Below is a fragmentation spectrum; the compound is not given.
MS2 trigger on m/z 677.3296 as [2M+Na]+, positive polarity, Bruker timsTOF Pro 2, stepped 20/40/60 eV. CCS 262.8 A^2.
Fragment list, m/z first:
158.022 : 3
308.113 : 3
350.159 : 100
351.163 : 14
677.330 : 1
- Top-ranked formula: C17H21N5O2
- Structural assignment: CCCOc1nc(C)ccc1C(=O)Nc1nn(C(C)C)cc1C#N
- Name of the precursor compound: N-[4-cyano-1-(propan-2-yl)-1H-pyrazol-3-yl]-6-methyl-2-propoxypyridine-3-carboxamide
